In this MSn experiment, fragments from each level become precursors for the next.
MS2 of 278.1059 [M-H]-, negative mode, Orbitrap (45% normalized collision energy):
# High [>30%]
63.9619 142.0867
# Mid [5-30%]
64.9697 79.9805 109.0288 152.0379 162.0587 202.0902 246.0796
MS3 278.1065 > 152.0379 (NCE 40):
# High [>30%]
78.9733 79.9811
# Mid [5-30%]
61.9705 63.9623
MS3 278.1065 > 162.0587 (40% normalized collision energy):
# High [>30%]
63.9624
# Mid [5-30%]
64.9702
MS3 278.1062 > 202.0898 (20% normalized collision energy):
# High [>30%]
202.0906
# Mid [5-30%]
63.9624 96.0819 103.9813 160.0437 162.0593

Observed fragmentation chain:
C11H20NO5S- -(C7H10O2)-> C4H10NO3S-
C11H20NO5S- -(C5H8O3)-> C6H12NO2S-
C11H20NO5S- -(C2H4O3)-> C9H16NO2S-
- Give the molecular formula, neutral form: C11H21NO5S
- Please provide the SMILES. C1CC(NS(=O)(=O)C(C)COC)CCC1C(=O)O
